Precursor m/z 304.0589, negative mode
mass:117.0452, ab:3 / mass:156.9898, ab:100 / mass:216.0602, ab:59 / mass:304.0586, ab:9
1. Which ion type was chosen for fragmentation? [M-H]-
2. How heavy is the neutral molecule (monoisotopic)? 305.0657
3. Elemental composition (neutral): C14H15N3OS2
4. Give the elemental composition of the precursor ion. C14H14N3OS2-
5. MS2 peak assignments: 156.9898 C5H5N2S2-
6. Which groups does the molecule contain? amide, thioether, benzene ring
7. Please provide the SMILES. CC(Sc1nnc(C2CC2)s1)C(=O)Nc1ccccc1
8. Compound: 2-[(5-cyclopropyl-1,3,4-thiadiazol-2-yl)sulfanyl]-N-phenylpropanamide
9. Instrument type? Bruker timsTOF Pro 2
10. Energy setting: 20 eV
11. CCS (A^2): 172.9
